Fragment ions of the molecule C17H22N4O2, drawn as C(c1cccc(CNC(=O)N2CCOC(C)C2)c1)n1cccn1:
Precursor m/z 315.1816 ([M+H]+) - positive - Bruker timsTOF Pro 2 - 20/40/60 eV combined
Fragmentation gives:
tall [30-100%]	100.076 [C5H10NO+],102.092 [C5H12NO+],146.061 [C9H8NO+],171.092 [C11H11N2+],214.098 [C12H12N3O+],247.145 [C14H19N2O2+],315.182 [C17H23N4O2+]
medium [5-30%]	70.030 [C3H4NO+],72.082 [C4H10N+],82.066 [C5H8N+],84.081 [C5H10N+],103.055 [C8H7+],105.070 [C8H9+],128.070 [C6H10NO2+]
short [0-5%]	77.039 [C6H5+]
Collision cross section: 173.5
